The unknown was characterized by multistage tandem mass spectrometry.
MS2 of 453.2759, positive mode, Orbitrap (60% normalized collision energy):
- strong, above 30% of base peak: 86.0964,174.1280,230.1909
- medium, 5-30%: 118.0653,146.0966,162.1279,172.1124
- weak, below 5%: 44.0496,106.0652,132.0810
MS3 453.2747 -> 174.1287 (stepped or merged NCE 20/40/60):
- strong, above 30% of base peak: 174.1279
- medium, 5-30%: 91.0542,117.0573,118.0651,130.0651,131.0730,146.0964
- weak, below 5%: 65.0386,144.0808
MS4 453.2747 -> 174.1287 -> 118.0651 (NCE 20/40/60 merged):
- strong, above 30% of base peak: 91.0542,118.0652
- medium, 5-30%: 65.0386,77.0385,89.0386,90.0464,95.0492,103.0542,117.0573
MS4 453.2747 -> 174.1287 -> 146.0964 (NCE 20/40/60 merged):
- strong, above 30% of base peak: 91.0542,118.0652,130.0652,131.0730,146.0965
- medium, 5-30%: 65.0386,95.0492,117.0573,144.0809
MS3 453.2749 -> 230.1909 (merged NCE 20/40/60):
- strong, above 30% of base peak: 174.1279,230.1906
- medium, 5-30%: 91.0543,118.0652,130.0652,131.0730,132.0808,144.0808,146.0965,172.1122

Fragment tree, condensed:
C27H37N2O4+ -(C15H21NO4)-> C12H16N+ -(C4H8)-> C8H8N+
C27H37N2O4+ -(C15H21NO4)-> C12H16N+ -(C2H4)-> C10H12N+
C27H37N2O4+ -(C11H13NO4)-> C16H24N+
1. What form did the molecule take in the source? [M+H]+
2. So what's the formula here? C27H36N2O4
3. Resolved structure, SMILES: CCOc1cc(CC(=O)NC(CC(C)C)c2ccccc2N2CCCCC2)ccc1C(=O)O
4. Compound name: Repaglinide
5. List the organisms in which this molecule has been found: Salvia regla
